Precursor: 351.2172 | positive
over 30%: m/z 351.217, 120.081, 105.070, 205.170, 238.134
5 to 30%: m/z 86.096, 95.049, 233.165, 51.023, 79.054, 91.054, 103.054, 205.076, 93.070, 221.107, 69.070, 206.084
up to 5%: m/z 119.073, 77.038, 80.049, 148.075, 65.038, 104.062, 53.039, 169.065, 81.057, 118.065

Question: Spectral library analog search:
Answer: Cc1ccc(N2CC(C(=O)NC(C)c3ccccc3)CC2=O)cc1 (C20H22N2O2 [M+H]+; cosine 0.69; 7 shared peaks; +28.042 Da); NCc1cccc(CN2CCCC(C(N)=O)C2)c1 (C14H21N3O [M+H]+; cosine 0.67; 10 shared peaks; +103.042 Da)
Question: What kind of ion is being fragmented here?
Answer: [M+H]+
Question: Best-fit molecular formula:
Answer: C21H26N4O
Question: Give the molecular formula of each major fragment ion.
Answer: 238.134 C15H16N3+; 205.170 C13H21N2+; 120.081 C8H10N+; 105.070 C8H9+; 86.096 C5H12N+
Question: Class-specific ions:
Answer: 91.054 = benzyl/tropylium
Question: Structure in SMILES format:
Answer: CC(C)(C)C(N)C(=O)NCc1cccc(Cn2cnc3ccccc32)c1
Question: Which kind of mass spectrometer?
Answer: Orbitrap ID-X, MSn scans merged into one pseudo-MS2
Question: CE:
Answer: NCE 20/30/40/60 merged
